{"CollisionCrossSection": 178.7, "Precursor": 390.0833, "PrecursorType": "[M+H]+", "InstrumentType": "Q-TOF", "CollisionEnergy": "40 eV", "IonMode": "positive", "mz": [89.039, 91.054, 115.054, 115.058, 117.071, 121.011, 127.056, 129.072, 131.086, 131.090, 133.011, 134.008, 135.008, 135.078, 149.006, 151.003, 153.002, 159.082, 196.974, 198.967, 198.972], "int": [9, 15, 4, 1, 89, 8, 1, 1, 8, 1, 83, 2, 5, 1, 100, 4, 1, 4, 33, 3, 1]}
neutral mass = 389.0756
precursor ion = C19H20NO4S2+
fragments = 196.974 C8H5O2S2+; 159.082 C11H11O+; 133.011 C8H5S+; 131.086 C10H11+; 117.071 C9H9+; 115.054 C9H7+; 91.054 C7H7+; 89.039 C7H5+
formula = C19H19NO4S2
groups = carboxylic acid; sulfonamide; benzene ring; thiophene
smiles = c1ccccc1CC(CCC(=O)O)NS(=O)(=O)c1csc2ccccc12
